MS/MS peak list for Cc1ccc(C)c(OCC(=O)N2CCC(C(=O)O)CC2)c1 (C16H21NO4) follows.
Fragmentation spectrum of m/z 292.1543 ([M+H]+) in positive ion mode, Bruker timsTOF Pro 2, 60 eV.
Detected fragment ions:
above 30% of base peak:
82.066 [C5H8N+] 105.070 [C8H9+]
5-30%:
77.039 [C6H5+] 79.055 [C6H7+] 84.082 [C5H10N+] 86.060 [C4H8NO+] 91.055 [C7H7+] 103.055 [C8H7+] 107.050 [C7H7O+] 114.056 [C5H8NO2+] 126.092 [C7H12NO+] 128.071 [C6H10NO2+] 142.087 [C7H12NO2+]
below 5%:
80.050 [C5H6N+] 135.082 [C9H11O+]
Ion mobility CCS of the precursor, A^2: 173.8
